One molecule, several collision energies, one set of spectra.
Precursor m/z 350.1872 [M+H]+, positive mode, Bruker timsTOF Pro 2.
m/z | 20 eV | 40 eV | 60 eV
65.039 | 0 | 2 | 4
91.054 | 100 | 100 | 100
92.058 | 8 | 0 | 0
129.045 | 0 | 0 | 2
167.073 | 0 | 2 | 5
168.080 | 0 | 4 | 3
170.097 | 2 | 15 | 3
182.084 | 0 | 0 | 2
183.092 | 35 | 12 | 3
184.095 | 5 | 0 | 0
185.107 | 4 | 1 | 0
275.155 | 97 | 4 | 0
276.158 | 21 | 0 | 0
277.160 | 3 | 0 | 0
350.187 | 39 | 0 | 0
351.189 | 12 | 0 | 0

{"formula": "C21H23N3O2", "smiles": "N#Cc1ccccc1N1CCC(NC(=O)COCc2ccccc2)CC1", "name": "2-(benzyloxy)-N-[1-(2-cyanophenyl)piperidin-4-yl]acetamide"}
